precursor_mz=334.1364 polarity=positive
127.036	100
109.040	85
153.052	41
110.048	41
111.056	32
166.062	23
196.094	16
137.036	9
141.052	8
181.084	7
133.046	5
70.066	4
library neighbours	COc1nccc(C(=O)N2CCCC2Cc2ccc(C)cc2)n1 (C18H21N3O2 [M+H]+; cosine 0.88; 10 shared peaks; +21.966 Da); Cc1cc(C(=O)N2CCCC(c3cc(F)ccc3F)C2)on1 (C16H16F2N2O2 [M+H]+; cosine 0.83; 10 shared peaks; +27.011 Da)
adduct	[M+H]+
candidate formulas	C17H17F2N3O2 (+0.7 ppm), C12H23F3NO4P (-7.7 ppm), C19H24ClNS (-8.0 ppm); 53 CHNOPSFCl formulas within 10 ppm
formula	C17H17F2N3O2
fragments	153.052 C9H7F2+; 127.036 C7H5F2+; 110.048 C5H6N2O+
smiles	COc1nccc(C(=O)N2CCCC2Cc2cc(F)ccc2F)n1
instrument	Bruker timsTOF Pro 2
collision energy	40 eV
ccs	168.7
